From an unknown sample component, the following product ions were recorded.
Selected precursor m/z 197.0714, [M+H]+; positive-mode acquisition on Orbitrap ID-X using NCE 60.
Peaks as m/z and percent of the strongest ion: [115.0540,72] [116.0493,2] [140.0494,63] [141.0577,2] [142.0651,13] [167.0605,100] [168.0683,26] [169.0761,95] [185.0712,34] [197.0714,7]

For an [M+H]+ ion, the uncharged species has mass 197.0714 - 1.0073 = 196.0641 Da.
Exam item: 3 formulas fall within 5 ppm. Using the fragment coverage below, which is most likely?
C4H10ClFN6 +0.9 ppm, 26%
C12H8N2O +2.3 ppm, 100%
C9H9FN2O2 -3.5 ppm, 18%
The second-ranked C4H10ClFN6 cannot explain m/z 167.0605, whereas C12H8N2O assigns it as C11H7N2+.
Preferred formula C12H8N2O -- +2.3 ppm, RDBE 10, strongest fragment support.
Can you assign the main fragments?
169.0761 C11H9N2+, loss of carbon monoxide (CO)
168.0683 C11H8N2+, loss of CHO
167.0605 C11H7N2+, loss of formaldehyde (CH2O)
Final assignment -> 9H-pyrido[3,4-b]indole-1-carbaldehyde, C12H8N2O, O=Cc1nccc2c1[nH]c1ccccc12
Biosynthetic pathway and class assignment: Alkaloids > Tryptophan alkaloids
